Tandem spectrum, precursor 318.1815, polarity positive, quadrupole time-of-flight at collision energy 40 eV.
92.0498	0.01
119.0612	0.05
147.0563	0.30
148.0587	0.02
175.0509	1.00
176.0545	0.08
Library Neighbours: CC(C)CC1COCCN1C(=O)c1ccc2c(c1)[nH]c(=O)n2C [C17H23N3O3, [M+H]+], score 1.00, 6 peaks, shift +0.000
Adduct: [M+H]+
Neutral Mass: 317.1739
Formula: C17H23N3O3
Fragments: 175.0509 C9H7N2O2+; 147.0563 C8H7N2O+; 119.0612 C7H7N2+
Smiles: CCOCC1CCCN(C(=O)c2ccc3c(c2)[nH]c(=O)n3C)C1
